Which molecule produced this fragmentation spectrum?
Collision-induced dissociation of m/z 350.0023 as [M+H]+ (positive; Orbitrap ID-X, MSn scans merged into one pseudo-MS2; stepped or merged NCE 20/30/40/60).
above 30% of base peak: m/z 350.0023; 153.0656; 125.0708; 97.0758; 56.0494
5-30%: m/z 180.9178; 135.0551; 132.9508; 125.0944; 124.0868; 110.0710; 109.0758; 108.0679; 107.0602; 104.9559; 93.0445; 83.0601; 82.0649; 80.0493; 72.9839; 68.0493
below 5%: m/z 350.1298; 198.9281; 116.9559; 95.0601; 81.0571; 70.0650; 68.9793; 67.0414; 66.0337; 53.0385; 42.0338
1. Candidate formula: C11H12ClN3O4S2
2. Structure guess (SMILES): Cc1c(C(NS(=O)(=O)c2ccc(Cl)s2)C(=O)O)cnn1C
